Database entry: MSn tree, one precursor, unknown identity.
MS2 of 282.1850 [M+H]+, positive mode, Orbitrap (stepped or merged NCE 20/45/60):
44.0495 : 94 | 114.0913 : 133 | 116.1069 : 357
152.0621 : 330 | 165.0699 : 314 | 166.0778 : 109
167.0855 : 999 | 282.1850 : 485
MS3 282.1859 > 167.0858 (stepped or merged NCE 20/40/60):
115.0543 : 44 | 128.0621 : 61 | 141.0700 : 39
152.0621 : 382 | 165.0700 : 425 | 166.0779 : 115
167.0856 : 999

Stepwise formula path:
C19H24NO+ -(C6H13NO)-> C13H11+
1. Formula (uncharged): C19H23NO
2. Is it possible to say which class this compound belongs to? Diphenylmethanes
3. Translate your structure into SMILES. c1cccc(C(OC2CCN(C)CC2)c2ccccc2)c1
4. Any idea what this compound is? diphenylpyraline
